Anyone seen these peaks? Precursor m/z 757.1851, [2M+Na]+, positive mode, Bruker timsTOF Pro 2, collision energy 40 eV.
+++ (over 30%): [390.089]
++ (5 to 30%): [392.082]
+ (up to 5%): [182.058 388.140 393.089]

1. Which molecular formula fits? C19H17N3O3S
2. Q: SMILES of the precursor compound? Cc1oc(-c2cccs2)nc1C(=O)NC(C)c1ccc2c(c1)CC(=O)N2
